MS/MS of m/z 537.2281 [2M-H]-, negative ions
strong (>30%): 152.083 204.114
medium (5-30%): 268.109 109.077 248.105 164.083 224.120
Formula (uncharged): C12H16FN3O3. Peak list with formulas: 248.105 C12H14N3O3-, 224.120 C11H15FN3O-, 204.114 C11H14N3O-, 164.083 C8H10N3O-, 152.083 C7H10N3O-, 109.077 C6H9N2-. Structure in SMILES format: CCCn1cc(C(=O)N2CCC(F)(C(=O)O)C2)cn1. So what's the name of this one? 3-fluoro-1-(1-propyl-1H-pyrazole-4-carbonyl)pyrrolidine-3-carboxylic acid. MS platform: Bruker timsTOF Pro 2. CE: 60 eV. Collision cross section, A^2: 218.7.
